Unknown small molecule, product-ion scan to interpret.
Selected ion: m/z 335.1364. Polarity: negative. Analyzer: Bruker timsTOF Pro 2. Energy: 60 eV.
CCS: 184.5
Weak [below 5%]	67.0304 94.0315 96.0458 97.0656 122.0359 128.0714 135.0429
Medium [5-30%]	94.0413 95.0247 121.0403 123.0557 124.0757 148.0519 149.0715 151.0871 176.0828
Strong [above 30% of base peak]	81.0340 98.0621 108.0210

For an [M-H]- ion, the uncharged species has mass 335.1364 + 1.0073 = 336.1437 Da.
Tolerance 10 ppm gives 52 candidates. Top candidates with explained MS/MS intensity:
C15H20N4O5 +0.9 ppm, 100%
C16H16N8O -3.1 ppm, 100%
C13H25N2O6P -4.0 ppm, 100%
C13H17FN8O2 -6.5 ppm, 100%
Tie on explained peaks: C15H20N4O5 vs C16H16N8O. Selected C15H20N4O5 at +0.9 ppm, RDBE 8.
Interpretation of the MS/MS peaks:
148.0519 C7H6N3O-, loss of C8H13NO4
108.0210 C4H2N3O-, loss of C11H17NO4
98.0621 C5H8NO-, loss of C10H11N3O4
94.0413 C4H4N3-, loss of C11H15NO5
81.0340 C5H5O-, loss of C10H14N4O4
Matched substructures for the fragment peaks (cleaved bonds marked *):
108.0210 *C(=O)Nc1cnn(*)c1
98.0621 *NC(=O)C1(*)CCC1
94.0413 *Cn1cc(N*)cn1
The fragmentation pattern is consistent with O=C(Cn1cc(NC(=O)C2(C(=O)O)CCC2)cn1)N1CCOCC1, formula C15H20N4O5.
